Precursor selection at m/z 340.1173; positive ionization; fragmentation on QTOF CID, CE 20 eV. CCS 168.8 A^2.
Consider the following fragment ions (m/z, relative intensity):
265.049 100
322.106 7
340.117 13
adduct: [M+H]+
formula: C14H17F4NO4
fragments: 322.106 C14H16F4NO3+, 265.049 C11H9F4O3+
neutral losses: H2O (water) to 322.106
smiles: COc1ccc(OCC(F)(F)C(F)F)c(C(=O)NCC(C)O)c1
name: N-(2-hydroxypropyl)-5-methoxy-2-(2,2,3,3-tetrafluoropropoxy)benzamide
